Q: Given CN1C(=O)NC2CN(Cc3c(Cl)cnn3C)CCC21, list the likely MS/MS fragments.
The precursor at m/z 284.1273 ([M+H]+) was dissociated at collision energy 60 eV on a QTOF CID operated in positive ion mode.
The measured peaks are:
67.0421 -> 8 <C4H5N+>; 74.9999 -> 4; 85.9921 -> 3; 87.9949 -> 9; 89.0026 -> 4; 93.0448 -> 4 <C5H5N2+>; 101.0030 -> 7; 102.0105 -> 7; 113.9990 -> 2 <C4H3ClN2+>; 129.0219 -> 100 <C5H6ClN2+>.
CCS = 161.4
